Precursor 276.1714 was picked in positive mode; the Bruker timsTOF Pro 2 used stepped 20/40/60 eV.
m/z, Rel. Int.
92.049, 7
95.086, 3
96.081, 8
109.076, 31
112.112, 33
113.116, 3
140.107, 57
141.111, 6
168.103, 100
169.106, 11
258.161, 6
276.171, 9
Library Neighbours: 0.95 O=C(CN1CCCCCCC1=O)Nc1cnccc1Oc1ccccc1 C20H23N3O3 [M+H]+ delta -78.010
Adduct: [M+H]+
Formula: C15H21N3O2
Fragments: 258.161 C15H20N3O+; 168.103 C9H14NO2+; 140.107 C8H14NO+; 112.112 C7H14N+; 109.076 C6H9N2+; 96.081 C6H10N+; 92.049 C6H6N+
Neutral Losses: H2O (water) to 258.161
Groups: amide, lactam, pyridine
Smiles: Cc1cccc(NC(=O)CN2CCCCCCC2=O)n1
